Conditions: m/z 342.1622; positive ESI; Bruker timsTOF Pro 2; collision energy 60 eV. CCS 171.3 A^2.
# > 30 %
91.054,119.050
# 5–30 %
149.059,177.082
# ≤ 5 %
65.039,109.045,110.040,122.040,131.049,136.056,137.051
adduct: [M+H]+
neutral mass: 341.1540
precursor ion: C19H21FN3O2+
fragments: 149.059 C9H9O2+, 119.050 C8H7O+, 91.054 C7H7+
diagnostic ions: 91.054 = benzyl/tropylium
formula: C19H20FN3O2
rdbe: 11
groups: secondary amine; benzene ring; imidazole; aryl fluoride
smiles: CCn1c(CNC(C)c2ccc3c(c2)OCO3)nc2cc(F)ccc21
